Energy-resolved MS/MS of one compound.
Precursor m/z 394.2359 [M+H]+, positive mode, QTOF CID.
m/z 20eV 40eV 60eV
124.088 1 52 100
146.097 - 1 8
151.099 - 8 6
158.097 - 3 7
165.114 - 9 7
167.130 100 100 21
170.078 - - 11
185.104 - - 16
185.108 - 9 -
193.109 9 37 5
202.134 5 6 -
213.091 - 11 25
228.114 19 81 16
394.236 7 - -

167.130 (C8H15N4+) dominates at low energy and 124.088 (C6H10N3+) at high energy.
1. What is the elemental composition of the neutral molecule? C21H27N7O
2. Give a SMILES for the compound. c1c(N2CCN(C(=O)Nc3cnn(-c4cccc(C)c4)c3CC)CC2)n[nH]c1C
